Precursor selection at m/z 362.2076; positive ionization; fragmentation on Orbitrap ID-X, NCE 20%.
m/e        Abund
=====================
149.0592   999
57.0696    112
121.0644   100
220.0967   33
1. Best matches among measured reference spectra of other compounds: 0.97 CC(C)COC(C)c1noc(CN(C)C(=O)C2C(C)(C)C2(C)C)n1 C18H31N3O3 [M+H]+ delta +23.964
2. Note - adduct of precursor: [M+H]+
3. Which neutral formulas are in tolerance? C19H27N3O4 (+0.5 ppm), C19H33ClFNS (-0.8 ppm), C16H28FN3O5 (-2.7 ppm), C13H28N7O3P (+3.3 ppm), C12H24FN9O3 (+4.7 ppm); 20 CHNOPSFCl formulas within 5 ppm
4. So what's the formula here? C19H27N3O4
5. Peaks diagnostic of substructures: 57.0696 = butyl cation
6. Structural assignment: CCOc1ccccc1C(=O)N(C)Cc1nc(C(C)OCC(C)C)no1
